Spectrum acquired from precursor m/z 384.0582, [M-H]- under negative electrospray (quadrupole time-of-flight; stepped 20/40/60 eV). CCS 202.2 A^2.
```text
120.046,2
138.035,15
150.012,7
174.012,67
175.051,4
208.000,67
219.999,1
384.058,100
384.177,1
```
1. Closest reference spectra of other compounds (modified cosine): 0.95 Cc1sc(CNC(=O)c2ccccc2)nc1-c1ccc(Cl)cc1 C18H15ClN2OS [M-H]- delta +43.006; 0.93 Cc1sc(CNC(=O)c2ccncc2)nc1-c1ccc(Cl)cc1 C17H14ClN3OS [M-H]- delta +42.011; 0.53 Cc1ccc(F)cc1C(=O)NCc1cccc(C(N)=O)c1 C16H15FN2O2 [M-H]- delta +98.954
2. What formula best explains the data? C19H16ClN3O2S
3. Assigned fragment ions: 208.000 C10H7ClNS-; 175.051 C9H7N2O2-
4. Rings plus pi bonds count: 13
5. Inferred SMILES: Cc1sc(CNC(=O)c2ccc(C(N)=O)cc2)nc1-c1ccc(Cl)cc1
6. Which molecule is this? N1-{[4-(4-chlorophenyl)-5-methyl-1,3-thiazol-2-yl]methyl}benzene-1,4-dicarboxamide
